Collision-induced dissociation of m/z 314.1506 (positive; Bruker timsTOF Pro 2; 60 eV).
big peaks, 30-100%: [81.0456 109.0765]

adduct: [M+H]+
candidate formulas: C17H19N3O3 (+2.2 ppm), C10H16FN9O2 (+7.1 ppm), C17H22ClF2N (+7.8 ppm), C12H17F2N7O (-9.4 ppm), C10H24N3O6P (+9.7 ppm); 35 CHNOPSFCl formulas within 10 ppm
formula: C17H19N3O3
groups: carboxylic acid; tertiary amine; benzene ring; furan; pyrazole
smiles: o1c(C(=O)O)c(CN(C)Cc2cnn(CC)c2)c2ccccc12
